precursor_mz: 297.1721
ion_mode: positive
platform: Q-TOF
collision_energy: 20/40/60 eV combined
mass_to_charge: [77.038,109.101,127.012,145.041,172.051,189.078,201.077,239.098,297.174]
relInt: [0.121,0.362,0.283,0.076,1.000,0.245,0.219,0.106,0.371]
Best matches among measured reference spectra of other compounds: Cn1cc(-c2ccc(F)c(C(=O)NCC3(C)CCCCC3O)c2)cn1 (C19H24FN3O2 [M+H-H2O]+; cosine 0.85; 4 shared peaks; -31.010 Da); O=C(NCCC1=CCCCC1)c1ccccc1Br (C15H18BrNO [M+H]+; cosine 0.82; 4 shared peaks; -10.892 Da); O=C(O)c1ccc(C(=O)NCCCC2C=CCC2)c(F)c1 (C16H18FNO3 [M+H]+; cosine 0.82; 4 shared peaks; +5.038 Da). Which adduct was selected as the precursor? [M+H-H2O]+. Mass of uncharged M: 314.1743. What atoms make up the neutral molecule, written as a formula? C17H22N4O2. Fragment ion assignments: 189.078 C9H9N4O+; 172.051 C9H6N3O+; 109.101 C8H13+. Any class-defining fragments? 77.038 = phenyl. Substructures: amide; alcohol; benzene ring. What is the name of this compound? N-[(2-hydroxy-1-methylcyclohexyl)methyl]-2-phenyl-2H-1,2,3-triazole-4-carboxamide. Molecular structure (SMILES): N(CC1(C)CCCCC1O)C(=O)c1cnn(-c2ccccc2)n1.
